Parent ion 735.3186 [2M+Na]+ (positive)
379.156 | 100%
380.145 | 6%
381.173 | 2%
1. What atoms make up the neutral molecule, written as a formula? C19H21FN4O2
2. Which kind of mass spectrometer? Bruker timsTOF Pro 2
3. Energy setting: 20 eV
